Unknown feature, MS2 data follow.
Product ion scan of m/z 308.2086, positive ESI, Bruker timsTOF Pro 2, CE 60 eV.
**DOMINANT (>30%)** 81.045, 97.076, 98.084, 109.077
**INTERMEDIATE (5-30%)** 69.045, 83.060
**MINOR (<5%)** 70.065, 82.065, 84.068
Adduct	[M+H]+
Formula	C15H25N5O2
Smiles	c1(CN2CCN(C3(C(N)=O)CCOC3)CC2)cncn1CC
